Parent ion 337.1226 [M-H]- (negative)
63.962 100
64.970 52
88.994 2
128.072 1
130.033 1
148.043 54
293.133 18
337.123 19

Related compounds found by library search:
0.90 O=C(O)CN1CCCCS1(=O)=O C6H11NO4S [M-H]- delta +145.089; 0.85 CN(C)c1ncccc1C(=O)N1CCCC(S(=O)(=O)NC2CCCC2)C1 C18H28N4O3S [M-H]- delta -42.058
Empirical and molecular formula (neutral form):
C16H22N2O4S
What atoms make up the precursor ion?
C16H21N2O4S-
Peak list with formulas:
148.043 C5H10NO2S-, 64.970 HO2S-, 63.962 O2S-
Deduced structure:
O=C(O)C1CCCN(S(=O)(=O)N(Cc2ccccc2)C2CC2)C1
Instrument:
Orbitrap ID-X, MSn scans merged into one pseudo-MS2
Energy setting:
NCE 20/30/40/60 merged
